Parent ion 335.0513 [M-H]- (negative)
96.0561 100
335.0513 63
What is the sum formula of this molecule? C14H17BrN4O. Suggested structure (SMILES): Cc1nc(C)n(CC(C)C(=O)Nc2ccc(Br)cc2)n1. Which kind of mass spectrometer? Orbitrap ID-X. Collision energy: NCE 20.
